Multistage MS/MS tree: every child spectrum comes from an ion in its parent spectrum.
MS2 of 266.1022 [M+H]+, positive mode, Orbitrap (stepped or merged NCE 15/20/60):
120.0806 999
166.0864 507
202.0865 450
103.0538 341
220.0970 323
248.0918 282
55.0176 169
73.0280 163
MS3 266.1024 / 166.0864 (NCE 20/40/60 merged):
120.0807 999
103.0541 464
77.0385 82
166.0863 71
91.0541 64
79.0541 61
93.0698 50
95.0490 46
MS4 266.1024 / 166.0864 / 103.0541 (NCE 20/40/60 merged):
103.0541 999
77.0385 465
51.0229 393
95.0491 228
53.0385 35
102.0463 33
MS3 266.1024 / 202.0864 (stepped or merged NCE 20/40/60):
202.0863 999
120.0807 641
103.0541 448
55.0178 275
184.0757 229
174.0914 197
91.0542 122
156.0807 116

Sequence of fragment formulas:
C13H16NO5+, minus C4H4O3 gives C9H12NO2+, minus CH5NO2 gives C8H7+
C13H16NO5+, minus CH4O3 gives C12H12NO2+
What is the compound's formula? C13H15NO5
Likely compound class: Amino acids, peptides, and analogues
Give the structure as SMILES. O=C(O)CCC(=O)NC(Cc1ccccc1)C(=O)O
Title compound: Succinic acid L-phenylalanine
